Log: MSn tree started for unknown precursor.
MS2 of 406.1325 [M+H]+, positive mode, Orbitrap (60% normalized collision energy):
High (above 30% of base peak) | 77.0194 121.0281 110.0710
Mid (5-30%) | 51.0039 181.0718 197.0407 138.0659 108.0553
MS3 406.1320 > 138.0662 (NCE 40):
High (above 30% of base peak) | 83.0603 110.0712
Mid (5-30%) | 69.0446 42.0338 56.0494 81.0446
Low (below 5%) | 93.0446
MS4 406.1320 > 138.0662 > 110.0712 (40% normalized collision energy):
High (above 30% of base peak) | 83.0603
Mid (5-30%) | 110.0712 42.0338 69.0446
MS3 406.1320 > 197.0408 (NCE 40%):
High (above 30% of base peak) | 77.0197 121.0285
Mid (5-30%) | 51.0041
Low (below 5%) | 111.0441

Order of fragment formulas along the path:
C18H18F2N5O4+ -(C12H10F2N2O3)-> C6H8N3O+ -(CO)-> C5H8N3+
C18H18F2N5O4+ -(C8H11N5O2)-> C10H7F2O2+
- Elemental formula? C18H17F2N5O4
- Enter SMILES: C1(F)(F)CC1Oc1ccc(C(=O)NCC2(c3nccn3C)NC(=O)NC2=O)cc1
